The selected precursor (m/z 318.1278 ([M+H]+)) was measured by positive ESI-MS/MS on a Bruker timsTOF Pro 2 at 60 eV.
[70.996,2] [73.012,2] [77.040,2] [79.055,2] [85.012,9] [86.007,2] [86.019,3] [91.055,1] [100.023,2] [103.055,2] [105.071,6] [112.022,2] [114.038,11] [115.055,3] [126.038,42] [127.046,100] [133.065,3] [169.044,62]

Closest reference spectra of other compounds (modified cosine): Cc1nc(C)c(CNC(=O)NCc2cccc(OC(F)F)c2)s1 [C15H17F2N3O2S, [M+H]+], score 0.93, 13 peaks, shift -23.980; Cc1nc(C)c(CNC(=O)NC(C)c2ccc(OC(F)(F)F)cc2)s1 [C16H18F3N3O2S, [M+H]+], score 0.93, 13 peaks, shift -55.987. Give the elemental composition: C16H19N3O2S. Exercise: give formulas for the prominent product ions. 169.044 C7H9N2OS+; 127.046 C6H9NS+; 126.038 C6H8NS+; 114.038 C5H8NS+; 105.071 C8H9+. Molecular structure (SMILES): Cc1nc(C)c(CNC(=O)NC2c3ccccc3CC2O)s1.
